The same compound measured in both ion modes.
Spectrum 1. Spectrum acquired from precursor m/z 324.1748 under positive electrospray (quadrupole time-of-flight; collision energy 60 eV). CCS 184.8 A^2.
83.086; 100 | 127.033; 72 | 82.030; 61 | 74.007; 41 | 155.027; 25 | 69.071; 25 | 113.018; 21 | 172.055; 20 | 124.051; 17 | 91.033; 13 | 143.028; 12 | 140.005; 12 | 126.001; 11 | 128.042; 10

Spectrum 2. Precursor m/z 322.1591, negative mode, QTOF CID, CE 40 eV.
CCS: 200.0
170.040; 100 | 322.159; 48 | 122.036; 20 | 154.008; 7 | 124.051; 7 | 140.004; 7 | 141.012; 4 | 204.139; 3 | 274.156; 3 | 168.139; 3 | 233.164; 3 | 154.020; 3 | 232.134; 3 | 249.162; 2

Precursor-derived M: 323.1675 from 324.1748 as [M+H]+, 323.1664 from 322.1591 as [M-H]-.
Question: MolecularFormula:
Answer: C16H25N3O2S
Question: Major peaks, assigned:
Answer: from the [M+H]+ precursor, 155.027 C6H7N2OS+; 127.033 C5H7N2S+; 83.086 C6H11+; 82.030 C4H4NO+; 69.071 C5H9+
Question: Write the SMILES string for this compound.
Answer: CSc1nc(=O)cc(CNC(=O)C2CC(C)CC(C)(C)C2)[nH]1
